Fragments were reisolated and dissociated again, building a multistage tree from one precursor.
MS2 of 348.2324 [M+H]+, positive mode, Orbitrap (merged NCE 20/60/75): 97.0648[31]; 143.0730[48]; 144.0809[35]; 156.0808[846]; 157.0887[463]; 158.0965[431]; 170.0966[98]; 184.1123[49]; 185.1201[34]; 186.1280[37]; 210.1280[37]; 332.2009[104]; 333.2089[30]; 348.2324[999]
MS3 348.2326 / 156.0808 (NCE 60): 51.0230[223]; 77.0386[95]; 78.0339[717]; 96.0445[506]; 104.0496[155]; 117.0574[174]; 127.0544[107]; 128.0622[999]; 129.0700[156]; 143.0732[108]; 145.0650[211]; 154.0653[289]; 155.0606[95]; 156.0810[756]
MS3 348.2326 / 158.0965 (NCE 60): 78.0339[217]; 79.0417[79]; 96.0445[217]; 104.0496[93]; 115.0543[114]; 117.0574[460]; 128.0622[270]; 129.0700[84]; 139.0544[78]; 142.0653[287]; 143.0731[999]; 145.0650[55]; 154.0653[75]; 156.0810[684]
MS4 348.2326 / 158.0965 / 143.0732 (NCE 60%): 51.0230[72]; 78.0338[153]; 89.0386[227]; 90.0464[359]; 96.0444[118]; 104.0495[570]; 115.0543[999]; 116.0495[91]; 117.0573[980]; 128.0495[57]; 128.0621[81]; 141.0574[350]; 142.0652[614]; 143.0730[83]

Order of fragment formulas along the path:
C24H30NO+, minus C13H20O gives C11H10N+
C24H30NO+, minus C13H18O gives C11H12N+, minus CH3 gives C10H9N+
{"formula": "C24H29NO", "class": "Androstane steroids", "smiles": "CC12CCC(=O)C=C1CCC1C2CCC2(C)C(c3cccnc3)=CCC12"}
